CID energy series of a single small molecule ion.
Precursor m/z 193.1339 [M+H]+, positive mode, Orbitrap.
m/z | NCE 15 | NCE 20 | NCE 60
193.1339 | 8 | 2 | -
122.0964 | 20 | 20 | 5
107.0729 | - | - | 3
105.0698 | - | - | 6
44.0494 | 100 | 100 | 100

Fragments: 122.0964 C8H12N+, 44.0494 C2H6N+
Formula: C11H16N2O
Name: tocainide
Smiles: Cc1cccc(C)c1NC(=O)C(C)N
